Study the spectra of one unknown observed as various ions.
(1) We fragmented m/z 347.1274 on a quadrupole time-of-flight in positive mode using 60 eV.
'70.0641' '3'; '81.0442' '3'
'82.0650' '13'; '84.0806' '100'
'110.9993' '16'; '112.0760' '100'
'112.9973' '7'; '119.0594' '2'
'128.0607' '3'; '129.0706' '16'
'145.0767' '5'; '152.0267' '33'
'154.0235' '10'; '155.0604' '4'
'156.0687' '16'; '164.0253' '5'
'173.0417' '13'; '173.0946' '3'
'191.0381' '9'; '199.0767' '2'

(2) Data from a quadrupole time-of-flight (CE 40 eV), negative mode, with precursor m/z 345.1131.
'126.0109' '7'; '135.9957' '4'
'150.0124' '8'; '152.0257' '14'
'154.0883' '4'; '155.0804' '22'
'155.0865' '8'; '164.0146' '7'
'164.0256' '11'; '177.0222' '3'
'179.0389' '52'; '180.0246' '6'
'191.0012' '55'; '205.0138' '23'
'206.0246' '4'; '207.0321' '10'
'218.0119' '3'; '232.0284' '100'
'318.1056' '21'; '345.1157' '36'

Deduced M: 346.1201 from 347.1274 as [M+H]+; 346.1204 from 345.1131 as [M-H]-.
1. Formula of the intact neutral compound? C17H19ClN4O2
2. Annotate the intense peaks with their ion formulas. from the [M-H]- precursor, 232.0284 C11H7ClN3O-; 218.0119 C10H5ClN3O-; 179.0389 C9H8ClN2-; 177.0222 C9H6ClN2-; 152.0257 C9H2N3-
3. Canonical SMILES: Cc1c(NC(=O)C2CCCC(=O)N2C)cnn1-c1ccc(Cl)cc1
